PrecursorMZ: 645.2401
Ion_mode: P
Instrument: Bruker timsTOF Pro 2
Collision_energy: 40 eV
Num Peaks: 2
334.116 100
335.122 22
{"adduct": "[2M+Na]+", "neutral_mass": "311.1245", "formula": "C15H16F3N3O", "precursor_ion": "C30H32F6N6NaO2+"}
